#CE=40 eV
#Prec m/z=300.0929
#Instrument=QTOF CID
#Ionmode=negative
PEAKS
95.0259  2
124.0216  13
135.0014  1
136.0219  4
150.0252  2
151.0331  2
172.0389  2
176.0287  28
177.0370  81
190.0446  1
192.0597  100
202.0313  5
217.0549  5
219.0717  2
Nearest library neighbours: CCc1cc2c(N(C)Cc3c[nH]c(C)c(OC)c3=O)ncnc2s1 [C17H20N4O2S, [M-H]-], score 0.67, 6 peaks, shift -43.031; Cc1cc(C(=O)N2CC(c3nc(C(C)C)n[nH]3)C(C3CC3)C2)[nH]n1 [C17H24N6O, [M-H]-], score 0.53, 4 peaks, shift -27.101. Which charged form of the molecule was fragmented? [M-H]-. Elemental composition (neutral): C14H15N5OS. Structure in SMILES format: CCc1cc2c(NCc3ccc(=O)[nH]n3)nc(C)nc2s1.
